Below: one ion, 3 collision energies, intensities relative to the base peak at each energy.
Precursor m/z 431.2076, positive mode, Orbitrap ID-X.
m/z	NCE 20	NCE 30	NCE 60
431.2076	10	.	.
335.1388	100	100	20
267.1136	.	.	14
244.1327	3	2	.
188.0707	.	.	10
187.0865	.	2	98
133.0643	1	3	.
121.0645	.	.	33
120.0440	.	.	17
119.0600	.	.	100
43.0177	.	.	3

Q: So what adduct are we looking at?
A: [M+H]+
Q: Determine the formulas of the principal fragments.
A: 335.1388 C20H19N2O3+, 187.0865 C11H11N2O+, 121.0645 C8H9O+, 120.0440 C7H6NO+
Q: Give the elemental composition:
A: C25H26N4O3
Q: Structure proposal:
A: COc1ccc(CC(=O)Nc2ccc(-c3nc(Cn4nc(C)cc4C)c(C)o3)cc2)cc1
